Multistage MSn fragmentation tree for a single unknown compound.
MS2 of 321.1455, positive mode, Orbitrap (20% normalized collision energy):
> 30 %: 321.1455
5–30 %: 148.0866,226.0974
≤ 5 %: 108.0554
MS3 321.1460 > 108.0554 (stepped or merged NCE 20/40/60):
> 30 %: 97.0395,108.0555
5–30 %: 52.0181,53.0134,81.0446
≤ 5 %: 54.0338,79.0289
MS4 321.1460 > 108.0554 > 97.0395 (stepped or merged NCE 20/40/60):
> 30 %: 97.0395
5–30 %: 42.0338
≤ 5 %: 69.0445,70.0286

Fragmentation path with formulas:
C17H17N6O+ -(C12H11N3O)-> C5H6N3+
Adduct: [M+H]+
Formula: C17H16N6O
Smiles: n1c(-c2ccncc2)ccc(=O)n1CC1CN(c2ncccn2)C1
